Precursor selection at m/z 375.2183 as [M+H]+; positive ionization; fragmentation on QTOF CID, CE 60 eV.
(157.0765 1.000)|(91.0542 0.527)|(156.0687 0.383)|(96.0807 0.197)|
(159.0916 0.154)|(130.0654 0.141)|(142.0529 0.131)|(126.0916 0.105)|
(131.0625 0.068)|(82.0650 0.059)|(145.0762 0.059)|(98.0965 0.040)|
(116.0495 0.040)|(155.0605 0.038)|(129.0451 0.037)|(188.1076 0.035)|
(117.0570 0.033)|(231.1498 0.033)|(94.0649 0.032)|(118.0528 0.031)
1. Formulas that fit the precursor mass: C23H26N4O (+1.0 ppm), C16H32F2O7 (-1.6 ppm), C21H31N2O2P (-3.5 ppm), C15H30F4N4S (-4.6 ppm); 52 CHNOPSFCl formulas within 10 ppm
2. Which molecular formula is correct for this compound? C23H26N4O
3. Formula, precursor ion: C23H27N4O+
4. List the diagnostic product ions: 91.0542 = benzyl/tropylium
5. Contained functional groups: amide, tertiary amine, benzene ring, piperidine
6. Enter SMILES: Cc1nc2ccccc2nc1CN1CCC(C(=O)NCc2ccccc2)CC1
